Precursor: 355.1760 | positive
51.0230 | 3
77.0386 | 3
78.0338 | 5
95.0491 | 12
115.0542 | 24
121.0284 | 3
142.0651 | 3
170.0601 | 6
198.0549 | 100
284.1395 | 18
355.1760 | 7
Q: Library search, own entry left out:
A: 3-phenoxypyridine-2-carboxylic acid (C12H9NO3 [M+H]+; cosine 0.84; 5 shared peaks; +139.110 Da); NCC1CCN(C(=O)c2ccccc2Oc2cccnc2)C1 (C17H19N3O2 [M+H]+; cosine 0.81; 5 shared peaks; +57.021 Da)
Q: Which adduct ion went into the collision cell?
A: [M+H]+
Q: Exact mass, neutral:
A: 354.1692
Q: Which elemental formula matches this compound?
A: C19H22N4O3
Q: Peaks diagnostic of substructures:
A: 77.0386 = phenyl
Q: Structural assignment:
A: C1CN(C(=O)NCC)CCN1C(=O)c1cnccc1Oc1ccccc1
Q: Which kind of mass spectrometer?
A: Orbitrap ID-X, MSn scans merged into one pseudo-MS2
Q: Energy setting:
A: stepped or merged NCE 20/30/40/60
